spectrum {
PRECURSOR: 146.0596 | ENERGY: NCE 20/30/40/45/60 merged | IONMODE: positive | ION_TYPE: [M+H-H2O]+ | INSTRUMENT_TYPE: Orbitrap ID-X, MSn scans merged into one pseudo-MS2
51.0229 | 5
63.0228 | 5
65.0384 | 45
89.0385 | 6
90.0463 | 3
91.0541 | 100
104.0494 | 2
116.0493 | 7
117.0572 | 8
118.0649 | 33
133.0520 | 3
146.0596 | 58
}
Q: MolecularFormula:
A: C9H9NO2
Q: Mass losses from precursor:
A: CO (carbon monoxide) to 118.0649
Q: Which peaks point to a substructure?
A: 91.0541 = benzyl/tropylium
Q: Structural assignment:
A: c1cc2c(c(C(=O)O)c1)NCC2
